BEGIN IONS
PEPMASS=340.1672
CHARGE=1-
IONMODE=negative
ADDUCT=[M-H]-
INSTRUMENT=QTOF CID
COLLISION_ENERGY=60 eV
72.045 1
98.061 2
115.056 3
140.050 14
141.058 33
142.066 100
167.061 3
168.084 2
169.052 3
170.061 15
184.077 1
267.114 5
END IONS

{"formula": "C19H23N3O3", "smiles": "c1ccc(-c2ccc(C(=O)N3CCCC(O)(CC(=O)NC)C3)[nH]2)cc1"}
